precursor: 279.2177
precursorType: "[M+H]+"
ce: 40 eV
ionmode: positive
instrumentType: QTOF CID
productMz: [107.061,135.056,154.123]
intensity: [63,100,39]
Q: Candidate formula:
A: C15H26N4O
Q: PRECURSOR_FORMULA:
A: C15H27N4O+
Q: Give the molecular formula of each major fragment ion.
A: 154.123 C9H16NO+; 135.056 C7H7N2O+; 107.061 C6H7N2+
Q: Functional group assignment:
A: amide, tertiary amine, imidazole
Q: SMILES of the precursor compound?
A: CC(C)CC(CN(C)C)NC(=O)C1CC1c1c[nH]cn1
